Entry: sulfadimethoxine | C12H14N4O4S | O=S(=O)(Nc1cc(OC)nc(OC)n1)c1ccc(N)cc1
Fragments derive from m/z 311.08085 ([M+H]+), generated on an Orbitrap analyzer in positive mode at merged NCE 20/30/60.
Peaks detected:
{65.03852, 22}
{92.04941, 53} C6H6N+
{108.04435, 44}
{110.06002, 8}
{141.05330, 6} C5H7N3O2+
{154.06100, 8} C6H8N3O2+
{156.01132, 59} C6H6NO2S+
{156.07674, 64} C6H10N3O2+
{173.05849, 7}
{218.02318, 10} C6H8N3O4S+
{245.10332, 16}
{311.08102, 100} C12H15N4O4S+
